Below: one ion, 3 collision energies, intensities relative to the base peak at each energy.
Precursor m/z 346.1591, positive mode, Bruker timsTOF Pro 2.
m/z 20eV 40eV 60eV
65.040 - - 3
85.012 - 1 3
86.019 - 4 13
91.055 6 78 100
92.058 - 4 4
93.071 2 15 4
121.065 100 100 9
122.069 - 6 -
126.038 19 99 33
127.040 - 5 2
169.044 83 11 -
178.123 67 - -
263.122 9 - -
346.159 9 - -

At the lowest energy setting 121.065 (C8H9O+) is the base peak; at the highest, 91.055 (C7H7+) is.
adduct	[M+H]+
fragments	178.123 C11H16NO+, 169.044 C7H9N2OS+, 126.038 C6H8NS+, 121.065 C8H9O+, 93.071 C7H9+, 91.055 C7H7+
formula	C18H23N3O2S
smiles	COc1ccccc1CN(C(=O)NCc1nc(C)c(C)s1)C1CC1
